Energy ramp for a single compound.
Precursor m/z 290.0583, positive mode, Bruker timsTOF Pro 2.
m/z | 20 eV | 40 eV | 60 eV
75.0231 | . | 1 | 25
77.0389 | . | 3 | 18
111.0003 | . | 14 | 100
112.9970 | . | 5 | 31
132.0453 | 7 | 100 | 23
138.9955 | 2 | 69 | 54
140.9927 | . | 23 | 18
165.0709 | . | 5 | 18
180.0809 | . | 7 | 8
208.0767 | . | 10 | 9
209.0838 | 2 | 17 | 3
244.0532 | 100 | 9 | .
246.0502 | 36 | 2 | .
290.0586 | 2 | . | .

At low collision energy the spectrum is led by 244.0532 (C14H11ClNO+); at high energy, 111.0003 (C6H4Cl+) takes over.
Question: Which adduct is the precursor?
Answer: [M+H]+
Question: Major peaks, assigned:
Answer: 244.0532 C14H11ClNO+, 209.0838 C14H11NO+, 138.9955 C7H4ClO+, 132.0453 C8H6NO+, 111.0003 C6H4Cl+, 77.0389 C6H5+, 75.0231 C6H3+
Question: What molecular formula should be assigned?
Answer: C15H12ClNO3
Question: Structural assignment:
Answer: O=C(O)Cc1cccc(NC(=O)c2ccccc2Cl)c1
